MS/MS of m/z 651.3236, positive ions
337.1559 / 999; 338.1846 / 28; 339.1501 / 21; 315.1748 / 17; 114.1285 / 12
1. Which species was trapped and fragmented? [2M+Na]+
2. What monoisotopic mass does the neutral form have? 314.1664
3. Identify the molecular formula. C15H26N2O3S
4. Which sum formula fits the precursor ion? C30H52N4NaO6S2+
5. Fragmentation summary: 337.1559 C15H26N2NaO3S+
6. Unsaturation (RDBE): 4
7. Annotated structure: O=C(C1CCCC1)N1CCCC(S(=O)(=O)N2CCCC2)C1
8. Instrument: Bruker timsTOF Pro 2
9. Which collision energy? 40 eV
10. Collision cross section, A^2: 244.2
